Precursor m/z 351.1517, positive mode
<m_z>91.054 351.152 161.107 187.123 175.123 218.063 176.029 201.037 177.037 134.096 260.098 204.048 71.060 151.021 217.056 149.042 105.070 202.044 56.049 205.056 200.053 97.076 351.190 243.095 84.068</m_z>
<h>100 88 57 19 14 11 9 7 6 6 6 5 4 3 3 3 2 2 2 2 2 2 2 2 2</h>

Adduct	[M+H]+
Candidate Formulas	C18H20F2N2O3 (+0.6 ppm), C16H22F4N2S (+1.3 ppm), C21H22N2OS (-2.5 ppm), C15H27ClN2O3S (+3.8 ppm), C15H27ClF4S (-4.0 ppm); 34 CHNOPSFCl formulas within 5 ppm
Formula	C21H22N2OS
Precursor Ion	C21H23N2OS+
Fragments	218.063 C12H12NOS+, 201.037 C12H9OS+, 177.037 C10H9OS+, 176.029 C10H8OS+, 175.123 C11H15N2+, 161.107 C10H13N2+, 134.096 C9H12N+, 91.054 C7H7+
Smiles	C(c1ccccc1)N1CCN(c2csc3ccc(C)cc3c2=O)CC1
Instrument	Orbitrap ID-X
Collision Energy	merged NCE 20/30/60
